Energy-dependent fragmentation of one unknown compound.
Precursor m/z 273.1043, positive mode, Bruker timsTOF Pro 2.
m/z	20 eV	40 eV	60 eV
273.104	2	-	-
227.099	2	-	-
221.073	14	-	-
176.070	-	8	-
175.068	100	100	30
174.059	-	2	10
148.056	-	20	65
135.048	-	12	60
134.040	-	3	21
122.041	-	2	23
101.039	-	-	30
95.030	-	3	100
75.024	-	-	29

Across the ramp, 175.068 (C10H8FN2+) is the base peak at the low end and 95.030 (C6H4F+) at the high end.
Note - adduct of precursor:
[M+H]+
Based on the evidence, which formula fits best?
C15H13FN2O2
Predicted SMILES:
C#CC(C)OC(=O)Cc1ccn(-c2ccc(F)cc2)n1
